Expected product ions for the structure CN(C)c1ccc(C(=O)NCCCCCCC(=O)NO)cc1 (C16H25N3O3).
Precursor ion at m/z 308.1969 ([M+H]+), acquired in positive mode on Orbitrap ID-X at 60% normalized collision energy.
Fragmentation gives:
148.0757,100; 120.0807,13; 105.0572,3; 91.0541,2; 79.0540,5; 42.0338,6
